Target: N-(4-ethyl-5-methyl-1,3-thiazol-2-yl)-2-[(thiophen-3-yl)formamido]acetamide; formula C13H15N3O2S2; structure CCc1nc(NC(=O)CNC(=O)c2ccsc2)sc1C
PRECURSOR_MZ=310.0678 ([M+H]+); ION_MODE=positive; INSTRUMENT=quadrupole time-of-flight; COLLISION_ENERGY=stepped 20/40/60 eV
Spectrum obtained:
# m/z (Th)  INTENSITY
82.995  45
110.990  509
128.041  75
140.017  34
143.065  1000
155.064  37
310.068  51
CCS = 171.8
